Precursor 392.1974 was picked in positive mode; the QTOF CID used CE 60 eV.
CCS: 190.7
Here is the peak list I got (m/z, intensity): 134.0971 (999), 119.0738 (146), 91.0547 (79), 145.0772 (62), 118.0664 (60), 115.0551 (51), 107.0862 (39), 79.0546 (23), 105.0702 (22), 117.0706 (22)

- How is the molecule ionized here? [M+H]+
- Give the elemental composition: C23H25N3O3
- Record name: (2S,3S)-N-[5-(hydroxymethyl)-2,4-dimethylphenyl]-2-(1-phenyl-1H-pyrazol-4-yl)oxolane-3-carboxamide
- Structure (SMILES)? Cc1cc(C)c(NC(=O)C2CCOC2c2cnn(-c3ccccc3)c2)cc1CO
